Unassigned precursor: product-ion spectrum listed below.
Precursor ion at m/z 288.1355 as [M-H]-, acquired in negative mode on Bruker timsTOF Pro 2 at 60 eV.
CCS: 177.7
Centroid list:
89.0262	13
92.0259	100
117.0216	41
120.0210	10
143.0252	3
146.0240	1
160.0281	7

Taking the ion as [M-H]-, the neutral mass is 288.1355 + 1.0073 = 289.1428 Da.
Formula: C15H19N3O3, +0.5 ppm, RDBE 8 (one of 20 candidates at 10 ppm).
Formulas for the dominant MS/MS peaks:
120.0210 C5H2N3O-, loss of C10H16O2
117.0216 C7H3NO-, loss of C8H15N2O2
92.0259 C4H2N3-, loss of C11H16O3
Substructure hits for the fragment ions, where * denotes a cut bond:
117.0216 *NC(=O)c1ccc(*)cc1
Top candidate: N-(4-ethyl-1,2,5-oxadiazol-3-yl)-4-(2-methylpropoxy)benzamide, C15H19N3O3, SMILES CCc1nonc1NC(=O)c1ccc(OCC(C)C)cc1
